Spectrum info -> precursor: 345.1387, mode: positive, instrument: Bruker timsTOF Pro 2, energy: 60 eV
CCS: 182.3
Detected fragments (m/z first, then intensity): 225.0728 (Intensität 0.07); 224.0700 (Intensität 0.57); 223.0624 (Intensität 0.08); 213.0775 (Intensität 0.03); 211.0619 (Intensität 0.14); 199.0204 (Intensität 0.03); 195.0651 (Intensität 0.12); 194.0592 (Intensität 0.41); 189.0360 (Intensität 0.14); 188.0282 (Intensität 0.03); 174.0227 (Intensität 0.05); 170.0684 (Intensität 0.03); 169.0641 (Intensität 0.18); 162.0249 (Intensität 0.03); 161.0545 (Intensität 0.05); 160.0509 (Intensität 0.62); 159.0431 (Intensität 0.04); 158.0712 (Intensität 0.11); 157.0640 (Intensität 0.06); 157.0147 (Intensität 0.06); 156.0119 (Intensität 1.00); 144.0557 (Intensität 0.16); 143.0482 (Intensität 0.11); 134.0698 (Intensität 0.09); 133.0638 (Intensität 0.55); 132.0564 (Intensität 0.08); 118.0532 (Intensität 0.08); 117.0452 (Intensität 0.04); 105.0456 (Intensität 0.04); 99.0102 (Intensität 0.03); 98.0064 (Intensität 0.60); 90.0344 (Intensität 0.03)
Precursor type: [M+H]+
Composition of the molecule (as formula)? C17H20N4O2S
Name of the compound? N-(1-tert-butyl-1H-1,3-benzodiazol-2-yl)-2-(methoxymethyl)-1,3-thiazole-4-carboxamide
Annotation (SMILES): COCc1nc(C(=O)Nc2nc3ccccc3n2C(C)(C)C)cs1
